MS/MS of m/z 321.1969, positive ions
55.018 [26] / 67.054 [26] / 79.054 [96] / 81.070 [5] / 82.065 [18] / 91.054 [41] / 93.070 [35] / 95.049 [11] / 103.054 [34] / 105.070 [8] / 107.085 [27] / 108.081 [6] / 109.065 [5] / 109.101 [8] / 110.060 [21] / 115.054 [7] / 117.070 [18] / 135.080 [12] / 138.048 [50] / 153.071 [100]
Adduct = [M+H]+
Formula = C18H25FN2O2
Fragments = 153.071 C9H10FO+, 138.048 C8H7FO+, 93.070 C7H9+, 91.054 C7H7+, 79.054 C6H7+
Diagnostic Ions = 91.054 = benzyl/tropylium
Rdbe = 7
Smiles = COc1ccc(F)cc1CCNC(=O)C1CC12CCC(N)CC2
Instrument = Orbitrap ID-X
Collision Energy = NCE 60
